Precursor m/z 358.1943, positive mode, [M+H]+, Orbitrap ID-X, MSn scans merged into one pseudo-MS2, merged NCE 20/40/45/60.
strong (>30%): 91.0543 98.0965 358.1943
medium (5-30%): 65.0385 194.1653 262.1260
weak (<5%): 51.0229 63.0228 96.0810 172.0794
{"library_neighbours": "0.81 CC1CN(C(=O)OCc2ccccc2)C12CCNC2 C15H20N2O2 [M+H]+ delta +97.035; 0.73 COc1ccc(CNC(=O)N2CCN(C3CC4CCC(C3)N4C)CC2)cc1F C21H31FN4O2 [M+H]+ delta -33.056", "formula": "C20H27N3OS", "precursor_ion": "C20H28N3OS+", "smiles": "Cc1cc(C)n(CC2CCN(C(=O)CSCc3ccccc3)CC2)n1"}
